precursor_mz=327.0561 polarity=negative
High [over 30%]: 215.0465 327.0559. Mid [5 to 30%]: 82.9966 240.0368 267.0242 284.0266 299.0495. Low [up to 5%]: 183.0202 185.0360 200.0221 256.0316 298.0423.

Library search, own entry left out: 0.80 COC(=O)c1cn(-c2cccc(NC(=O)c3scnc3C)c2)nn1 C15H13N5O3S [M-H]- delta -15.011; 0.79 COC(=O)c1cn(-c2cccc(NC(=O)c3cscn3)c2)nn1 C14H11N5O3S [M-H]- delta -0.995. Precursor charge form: [M-H]-. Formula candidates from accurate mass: C10H15F2N2O6P (-0.6 ppm), C15H12N4O3S (+1.1 ppm), C12H13FN4O4S (-2.4 ppm), C8H14F5N2O4P (+6.8 ppm); 94 CHNOPSFCl formulas within 10 ppm. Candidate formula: C15H12N4O3S. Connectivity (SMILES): COC(=O)c1cn(-c2cccc(NC(=O)c3cccs3)c2)nn1. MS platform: Bruker timsTOF Pro 2. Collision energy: 20 eV. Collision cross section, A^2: 179.5.
